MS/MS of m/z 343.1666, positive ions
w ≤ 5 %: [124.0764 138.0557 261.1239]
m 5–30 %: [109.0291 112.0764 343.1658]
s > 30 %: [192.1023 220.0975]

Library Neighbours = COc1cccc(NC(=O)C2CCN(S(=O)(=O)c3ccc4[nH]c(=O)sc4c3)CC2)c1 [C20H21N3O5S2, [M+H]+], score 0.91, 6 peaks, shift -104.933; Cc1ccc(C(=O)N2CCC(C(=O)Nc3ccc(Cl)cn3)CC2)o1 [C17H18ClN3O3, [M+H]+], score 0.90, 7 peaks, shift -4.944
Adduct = [M+H]+
Candidate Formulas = C17H27O5P (-0.8 ppm), C11H24ClFN6O3 (+3.2 ppm), C19H22N2O4 (+4.0 ppm), C20H23FN2S (+8.0 ppm), C19H25ClF2O (+9.1 ppm); 57 CHNOPSFCl formulas within 10 ppm
Formula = C19H22N2O4
Fragments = 220.0975 C12H14NO3+; 192.1023 C11H14NO2+; 109.0291 C6H5O2+
Groups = amide; methoxy; benzene ring; piperidine; furan
Smiles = COc1ccccc1NC(=O)C1CCN(C(=O)c2occc2C)CC1
Name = N-(2-methoxyphenyl)-1-(3-methylfuran-2-carbonyl)piperidine-4-carboxamide
Instrument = Bruker timsTOF Pro 2
Collision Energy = 20 eV
